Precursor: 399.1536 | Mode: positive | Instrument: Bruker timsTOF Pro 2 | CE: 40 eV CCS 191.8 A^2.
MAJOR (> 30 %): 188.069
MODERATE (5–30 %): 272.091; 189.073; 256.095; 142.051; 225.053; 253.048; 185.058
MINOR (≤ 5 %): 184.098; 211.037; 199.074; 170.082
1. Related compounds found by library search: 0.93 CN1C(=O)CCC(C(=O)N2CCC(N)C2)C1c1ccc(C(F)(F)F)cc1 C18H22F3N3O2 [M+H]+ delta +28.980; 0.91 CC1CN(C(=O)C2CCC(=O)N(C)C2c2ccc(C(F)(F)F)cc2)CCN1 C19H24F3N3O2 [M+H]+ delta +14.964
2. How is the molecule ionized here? [M+H]+
3. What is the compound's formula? C19H21F3N2O4
4. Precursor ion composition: C19H22F3N2O4+
5. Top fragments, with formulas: 256.095 C13H13F3NO+, 253.048 C13H8F3O2+, 225.053 C12H8F3O+, 188.069 C9H9F3N+, 185.058 C10H8F3+
6. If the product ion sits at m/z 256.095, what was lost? C6H9NO3
7. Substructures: carboxylic acid, amide, lactam, benzene ring, pyrrolidine, trifluoromethyl
8. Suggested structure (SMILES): CN1C(=O)CCC(C(=O)N2CCC(C(=O)O)C2)C1c1ccc(C(F)(F)F)cc1
